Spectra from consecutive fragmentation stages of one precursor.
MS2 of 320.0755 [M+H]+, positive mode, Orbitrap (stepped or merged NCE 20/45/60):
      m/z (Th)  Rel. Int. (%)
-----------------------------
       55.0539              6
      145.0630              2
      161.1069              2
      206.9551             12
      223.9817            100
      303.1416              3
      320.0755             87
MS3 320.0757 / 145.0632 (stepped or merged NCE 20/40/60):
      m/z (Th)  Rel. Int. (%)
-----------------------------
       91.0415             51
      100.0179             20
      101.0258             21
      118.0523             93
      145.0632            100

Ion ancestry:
C15H19BrN3+, minus C7H12Br gives C8H7N3+
Candidate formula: C15H18BrN3. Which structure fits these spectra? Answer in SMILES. Brc1ccc2ncnc(NC3CCCCCC3)c2c1.
